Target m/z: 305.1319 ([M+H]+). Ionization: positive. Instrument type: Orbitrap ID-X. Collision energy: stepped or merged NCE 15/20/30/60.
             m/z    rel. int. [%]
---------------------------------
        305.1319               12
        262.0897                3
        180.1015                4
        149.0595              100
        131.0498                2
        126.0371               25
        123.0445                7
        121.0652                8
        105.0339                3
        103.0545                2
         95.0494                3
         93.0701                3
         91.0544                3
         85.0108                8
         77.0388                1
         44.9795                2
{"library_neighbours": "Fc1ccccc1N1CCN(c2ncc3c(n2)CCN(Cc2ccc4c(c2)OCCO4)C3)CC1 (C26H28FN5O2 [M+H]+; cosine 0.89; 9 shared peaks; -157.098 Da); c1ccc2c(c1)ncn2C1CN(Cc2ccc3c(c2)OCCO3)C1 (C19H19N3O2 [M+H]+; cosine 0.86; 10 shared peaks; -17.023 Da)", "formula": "C16H20N2O2S", "rdbe": "8", "smiles": "Cc1nc(C)c(CN(C)Cc2ccc3c(c2)OCCO3)s1"}
